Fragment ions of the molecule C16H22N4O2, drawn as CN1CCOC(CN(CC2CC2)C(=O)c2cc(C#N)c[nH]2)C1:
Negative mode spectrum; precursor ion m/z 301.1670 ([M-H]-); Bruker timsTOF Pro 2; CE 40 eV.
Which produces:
strong (>30%): 91.030 90.022 188.083
medium (5-30%): 118.017 172.052 226.098 158.035
weak (<5%): 301.166 129.045 117.045 184.053
